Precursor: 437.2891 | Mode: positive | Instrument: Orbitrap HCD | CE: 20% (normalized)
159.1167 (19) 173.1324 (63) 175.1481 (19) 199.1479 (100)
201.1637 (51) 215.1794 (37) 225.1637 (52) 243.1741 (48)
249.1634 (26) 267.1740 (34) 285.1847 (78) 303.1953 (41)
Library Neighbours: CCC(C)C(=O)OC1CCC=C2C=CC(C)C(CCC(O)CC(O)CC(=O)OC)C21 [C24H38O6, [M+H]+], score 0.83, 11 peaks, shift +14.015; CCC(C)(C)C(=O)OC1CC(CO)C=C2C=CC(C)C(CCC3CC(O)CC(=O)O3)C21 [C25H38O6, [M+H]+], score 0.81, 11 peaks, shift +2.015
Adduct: [M+H]+
Neutral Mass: 436.2825
Formula: C25H40O6
Rdbe: 6
Class: Hydroxy acids and derivatives / Medium-chain hydroxy acids and derivatives
Smiles: CCC(C)(C)C(=O)OC1CC(C)C=C2C=CC(C)C(CCC(O)CC(O)CC(=O)O)C21
Name: Simvastatin acid
